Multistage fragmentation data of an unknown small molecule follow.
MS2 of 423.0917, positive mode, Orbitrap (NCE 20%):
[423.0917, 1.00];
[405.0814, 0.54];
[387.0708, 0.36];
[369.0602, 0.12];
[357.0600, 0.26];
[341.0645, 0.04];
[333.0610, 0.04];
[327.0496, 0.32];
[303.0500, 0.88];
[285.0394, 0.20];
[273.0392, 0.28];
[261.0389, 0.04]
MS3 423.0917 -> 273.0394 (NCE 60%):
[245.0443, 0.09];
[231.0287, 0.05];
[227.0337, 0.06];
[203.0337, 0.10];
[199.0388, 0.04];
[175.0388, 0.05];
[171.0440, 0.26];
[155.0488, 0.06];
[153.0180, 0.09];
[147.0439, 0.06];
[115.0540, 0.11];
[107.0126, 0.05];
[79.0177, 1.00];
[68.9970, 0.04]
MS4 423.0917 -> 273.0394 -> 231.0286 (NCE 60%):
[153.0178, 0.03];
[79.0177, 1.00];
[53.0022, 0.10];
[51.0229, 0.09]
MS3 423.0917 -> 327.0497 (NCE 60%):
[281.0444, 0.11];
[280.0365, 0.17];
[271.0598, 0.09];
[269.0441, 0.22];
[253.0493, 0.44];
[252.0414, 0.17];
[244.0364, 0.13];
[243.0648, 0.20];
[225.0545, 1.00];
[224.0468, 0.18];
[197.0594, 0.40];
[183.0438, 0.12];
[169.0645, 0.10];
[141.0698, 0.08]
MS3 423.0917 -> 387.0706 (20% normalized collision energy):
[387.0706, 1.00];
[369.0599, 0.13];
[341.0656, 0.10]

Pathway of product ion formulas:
C19H19O11+ -(C5H10O5)-> C14H9O6+ -(C2H2O)-> C12H7O5+
C19H19O11+ -(C2H8O4)-> C17H11O7+
C19H19O11+ -(H4O2)-> C19H15O9+
{"adduct": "[M+H]+", "formula": "C19H18O11", "class": "Benzopyrans / 1-benzopyrans", "smiles": "c1(O)cc2c(=O)c3c(O)cc(O)c(C4OC(CO)C(O)C(O)C4O)c3oc2cc1O", "name": "Isomangiferin"}
